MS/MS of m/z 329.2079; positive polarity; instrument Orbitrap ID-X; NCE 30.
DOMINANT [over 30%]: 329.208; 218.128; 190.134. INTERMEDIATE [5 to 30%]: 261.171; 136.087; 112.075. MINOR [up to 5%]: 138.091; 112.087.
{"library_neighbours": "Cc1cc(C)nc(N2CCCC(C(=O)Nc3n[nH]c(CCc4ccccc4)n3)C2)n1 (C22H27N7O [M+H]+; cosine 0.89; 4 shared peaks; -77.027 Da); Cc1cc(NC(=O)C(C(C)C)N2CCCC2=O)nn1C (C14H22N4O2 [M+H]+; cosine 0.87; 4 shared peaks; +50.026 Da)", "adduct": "[M+H]+", "formula": "C17H24N6O", "fragments": "261.171 C14H21N4O+; 218.128 C12H16N3O+; 190.134 C11H16N3+; 136.087 C7H10N3+; 112.087 C5H10N3+; 112.075 C6H10NO+", "smiles": "n1cccn1CCNC(=O)C1CCN(c2nc(C)cc(C)n2)CC1"}
